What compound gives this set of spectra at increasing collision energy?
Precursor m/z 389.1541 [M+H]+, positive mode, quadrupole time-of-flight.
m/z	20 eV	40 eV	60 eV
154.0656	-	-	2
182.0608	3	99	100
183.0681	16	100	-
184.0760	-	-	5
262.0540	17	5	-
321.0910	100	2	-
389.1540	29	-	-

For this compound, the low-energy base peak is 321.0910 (C15H17N2O4S+) and the high-energy base peak is 182.0608 (C12H8NO+).
Formula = C20H24N2O4S
Smiles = O=S(C)(=O)c1cccc(Oc2ncccc2CNC2COC3(CCC3)C2)c1
